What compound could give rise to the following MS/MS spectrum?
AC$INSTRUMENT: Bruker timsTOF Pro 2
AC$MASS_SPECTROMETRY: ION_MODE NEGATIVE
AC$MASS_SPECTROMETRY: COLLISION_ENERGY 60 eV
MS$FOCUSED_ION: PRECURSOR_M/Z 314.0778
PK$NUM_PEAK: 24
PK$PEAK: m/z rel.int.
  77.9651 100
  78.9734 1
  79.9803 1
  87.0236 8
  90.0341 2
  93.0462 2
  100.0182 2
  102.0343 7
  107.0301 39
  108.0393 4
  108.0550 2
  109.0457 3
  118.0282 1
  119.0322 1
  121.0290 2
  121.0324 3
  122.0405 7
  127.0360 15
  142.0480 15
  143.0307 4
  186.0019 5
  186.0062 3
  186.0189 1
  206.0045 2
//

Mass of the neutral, [M-H]- basis: 314.0778 + 1.0073 = 315.0851 Da
Even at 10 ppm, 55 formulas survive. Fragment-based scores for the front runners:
C13H15F2N3O2S -0.7 ppm, 100%
C14H19FNO2PS -2.3 ppm, 98%
C9H22N3O3PS2 +3.4 ppm, 89%
C10H16F3N3O3S -4.3 ppm, 89%
Result: C13H15F2N3O2S (-0.7 ppm, RDBE 7). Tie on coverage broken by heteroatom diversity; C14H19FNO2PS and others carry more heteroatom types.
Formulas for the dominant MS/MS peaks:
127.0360 C7H5F2-, loss of C6H9N3O2S
107.0301 C7H4F-, loss of C6H10FN3O2S
87.0236 C7H3-, loss of C6H11F2N3O2S
77.9651 NO2S-, loss of C13H14F2N2
Structural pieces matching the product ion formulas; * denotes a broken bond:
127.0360 *c1cc(F)c(C)cc1F
77.9651 *NS(*)(=O)=O
We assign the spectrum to N-[(1,5-dimethyl-1H-pyrazol-4-yl)methyl]-2,5-difluoro-4-methylbenzene-1-sulfonamide, formula C13H15F2N3O2S, SMILES Cc1cc(F)c(S(=O)(=O)NCc2cnn(C)c2C)cc1F.
